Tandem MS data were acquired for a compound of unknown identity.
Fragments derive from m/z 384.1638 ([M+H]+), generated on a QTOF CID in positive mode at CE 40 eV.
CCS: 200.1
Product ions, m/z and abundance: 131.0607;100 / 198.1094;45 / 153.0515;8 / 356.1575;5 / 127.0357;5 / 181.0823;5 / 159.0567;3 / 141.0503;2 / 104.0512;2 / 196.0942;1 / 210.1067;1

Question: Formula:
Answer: C20H19F2N5O
Question: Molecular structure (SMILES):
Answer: O=C(Cc1ccc(-n2cnnn2)cc1)N1CCC(c2cccc(F)c2F)CC1
